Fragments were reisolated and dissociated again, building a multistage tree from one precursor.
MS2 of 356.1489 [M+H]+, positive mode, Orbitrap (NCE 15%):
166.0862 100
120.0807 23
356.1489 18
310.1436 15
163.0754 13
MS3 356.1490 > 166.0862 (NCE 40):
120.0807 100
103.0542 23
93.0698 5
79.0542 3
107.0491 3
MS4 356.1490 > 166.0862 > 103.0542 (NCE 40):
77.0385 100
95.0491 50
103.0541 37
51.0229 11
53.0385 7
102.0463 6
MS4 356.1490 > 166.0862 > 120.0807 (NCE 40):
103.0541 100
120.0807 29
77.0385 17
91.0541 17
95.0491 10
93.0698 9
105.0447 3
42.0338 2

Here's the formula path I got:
C20H22NO5+ -(C11H10O3)-> C9H12NO2+ -(CH5NO2)-> C8H7+
C20H22NO5+ -(C11H10O3)-> C9H12NO2+ -(CH2O2)-> C8H10N+
{"formula": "C20H21NO5", "smiles": "O=C(Cc1ccc2c(c1)OCCCO2)NC(Cc1ccccc1)C(=O)O"}
